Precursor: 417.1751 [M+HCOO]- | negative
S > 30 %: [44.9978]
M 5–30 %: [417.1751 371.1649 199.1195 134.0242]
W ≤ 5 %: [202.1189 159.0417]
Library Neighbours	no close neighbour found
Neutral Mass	372.1773
Candidate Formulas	C19H29FO4S (-0.4 ppm), C15H20N10O2 (-0.5 ppm), C17H23F3N4O2 (-1.1 ppm), C17H29ClN4OS (+4.9 ppm); 37 CHNOPSFCl formulas within 5 ppm
Formula	C17H23F3N4O2
Precursor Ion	C18H24F3N4O4-
Groups	urea, benzene ring, piperidine, trifluoromethyl
Smiles	NC(=O)NCC1CCCN(C(=O)NCCc2ccccc2C(F)(F)F)C1
Instrument	Orbitrap ID-X
Collision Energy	NCE 15/20/60 merged
